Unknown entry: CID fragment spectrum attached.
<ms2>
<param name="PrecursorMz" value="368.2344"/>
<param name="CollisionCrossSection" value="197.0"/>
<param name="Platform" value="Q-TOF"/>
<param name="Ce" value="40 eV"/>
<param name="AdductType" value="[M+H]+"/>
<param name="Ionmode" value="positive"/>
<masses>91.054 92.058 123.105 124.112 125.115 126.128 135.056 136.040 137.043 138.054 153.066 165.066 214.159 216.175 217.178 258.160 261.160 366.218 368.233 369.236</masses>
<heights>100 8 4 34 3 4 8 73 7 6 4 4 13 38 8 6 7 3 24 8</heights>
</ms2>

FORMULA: C22H29N3O2
SMILES: CCC1(CNC(=O)c2cccn(C)c2=O)CCN(Cc2ccccc2)CC1
